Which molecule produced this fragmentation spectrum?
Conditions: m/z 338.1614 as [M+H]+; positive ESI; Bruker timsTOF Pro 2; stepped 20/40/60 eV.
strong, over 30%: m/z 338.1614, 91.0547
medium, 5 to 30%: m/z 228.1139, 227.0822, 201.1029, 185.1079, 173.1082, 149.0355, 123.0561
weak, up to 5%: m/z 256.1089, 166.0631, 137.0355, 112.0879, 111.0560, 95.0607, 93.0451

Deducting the [M+H]+ adduct from the precursor gives 338.1614 - 1.0073 = 337.1541 Da.
Elemental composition C18H19N5O2 (+0.7 ppm, RDBE 12), picked from 37 formulas within 10 ppm.
Explained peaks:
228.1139 C13H14N3O+, loss of C5H6N2O
227.0822 C13H11N2O2+, loss of C5H9N3
201.1029 C12H13N2O+, loss of C6H7N3O
185.1079 C12H13N2+, loss of C6H7N3O2
149.0355 C7H5N2O2+, loss of C11H15N3
123.0561 C6H7N2O+, loss of C12H13N3O
91.0547 C7H7+, loss of C11H13N5O2; benzyl/tropylium
Answer: C18H19N5O2, Cn1nccc1CNC(=O)Nc1ccnc(OCc2ccccc2)c1
